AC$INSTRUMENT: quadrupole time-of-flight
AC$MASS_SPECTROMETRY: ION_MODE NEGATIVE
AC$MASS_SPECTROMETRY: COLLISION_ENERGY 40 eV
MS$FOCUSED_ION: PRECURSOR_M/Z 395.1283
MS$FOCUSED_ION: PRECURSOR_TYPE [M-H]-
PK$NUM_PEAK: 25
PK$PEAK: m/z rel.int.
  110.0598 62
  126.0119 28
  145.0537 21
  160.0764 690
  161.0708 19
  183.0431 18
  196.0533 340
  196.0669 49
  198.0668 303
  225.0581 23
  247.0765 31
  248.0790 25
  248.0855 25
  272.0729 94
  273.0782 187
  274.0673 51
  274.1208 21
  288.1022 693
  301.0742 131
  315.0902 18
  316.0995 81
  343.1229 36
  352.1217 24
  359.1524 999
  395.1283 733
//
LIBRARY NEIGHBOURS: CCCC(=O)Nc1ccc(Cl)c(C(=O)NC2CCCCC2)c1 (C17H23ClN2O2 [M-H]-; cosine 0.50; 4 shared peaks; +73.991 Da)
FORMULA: C21H21ClN4O2
PRECURSOR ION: C21H20ClN4O2-
SMILES: Cc1cc(NC(=O)c2cc(NC(=O)C(C)C)ccc2Cl)n(-c2ccccc2)n1
